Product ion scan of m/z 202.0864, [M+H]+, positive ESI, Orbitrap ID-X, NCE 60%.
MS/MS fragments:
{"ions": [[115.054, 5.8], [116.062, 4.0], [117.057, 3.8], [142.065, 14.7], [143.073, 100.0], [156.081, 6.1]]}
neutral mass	201.0790
formula	C12H11NO2
groups	carboxylic acid; benzene ring; pyridine
name	3-(QUINOLIN-3-YL)PROPANOIC ACID
smiles	O=C(O)CCc1cnc2ccccc2c1
